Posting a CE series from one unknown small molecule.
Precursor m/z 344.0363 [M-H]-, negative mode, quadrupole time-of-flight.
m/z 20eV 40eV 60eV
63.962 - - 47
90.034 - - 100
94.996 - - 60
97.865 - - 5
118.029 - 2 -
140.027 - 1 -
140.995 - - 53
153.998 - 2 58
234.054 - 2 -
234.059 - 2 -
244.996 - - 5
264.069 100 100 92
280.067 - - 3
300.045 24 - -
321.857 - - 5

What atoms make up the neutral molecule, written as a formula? C14H16ClNO5S. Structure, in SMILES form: O=C(O)c1ccc(S(=O)(=O)NC2CCOC2C2CC2)cc1Cl.
